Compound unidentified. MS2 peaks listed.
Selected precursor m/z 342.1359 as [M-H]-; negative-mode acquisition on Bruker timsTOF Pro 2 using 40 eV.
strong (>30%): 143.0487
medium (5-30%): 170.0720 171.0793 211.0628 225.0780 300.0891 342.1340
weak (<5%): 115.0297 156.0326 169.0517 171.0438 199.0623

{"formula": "C20H17N5O", "smiles": "C=CCN(Cc1cccc(C#N)c1)C(=O)c1ccc(-c2ncn[nH]2)cc1"}
